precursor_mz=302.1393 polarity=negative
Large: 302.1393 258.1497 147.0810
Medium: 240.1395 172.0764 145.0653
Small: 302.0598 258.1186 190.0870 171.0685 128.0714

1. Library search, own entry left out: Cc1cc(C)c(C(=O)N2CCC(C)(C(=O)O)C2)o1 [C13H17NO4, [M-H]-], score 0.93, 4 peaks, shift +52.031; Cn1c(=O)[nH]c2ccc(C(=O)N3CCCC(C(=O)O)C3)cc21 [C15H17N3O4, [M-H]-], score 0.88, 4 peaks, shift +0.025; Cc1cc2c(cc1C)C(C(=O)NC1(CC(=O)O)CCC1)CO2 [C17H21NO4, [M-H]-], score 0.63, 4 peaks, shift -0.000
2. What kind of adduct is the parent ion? [M-H]-
3. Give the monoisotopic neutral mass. 303.1471
4. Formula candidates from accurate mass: C15H23F2NOS (-0.9 ppm), C17H21NO4 (-1.6 ppm), C12H21F4NO3 (+2.7 ppm), C18H22FNS (+2.9 ppm), C10H18FN7O3 (+3.5 ppm); 13 CHNOPSFCl formulas within 5 ppm
5. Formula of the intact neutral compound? C17H21NO4
6. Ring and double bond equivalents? 8
7. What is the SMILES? Cc1cc2c(cc1C)OC(C(=O)N1CCCC(C(=O)O)C1)C2
8. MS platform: Orbitrap ID-X
9. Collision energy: NCE 20/30/60 merged
